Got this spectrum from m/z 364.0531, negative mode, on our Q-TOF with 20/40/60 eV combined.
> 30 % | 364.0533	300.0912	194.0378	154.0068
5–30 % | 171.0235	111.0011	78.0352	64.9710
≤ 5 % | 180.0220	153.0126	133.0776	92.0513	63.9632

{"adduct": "[M-H]-", "formula": "C16H16ClN3O3S", "groups": "amide; sulfonamide; benzene ring; pyridine; aryl chloride", "smiles": "O=C(c1cccc(Cl)c1)N1CC(S(=O)(=O)NCc2cccnc2)C1"}
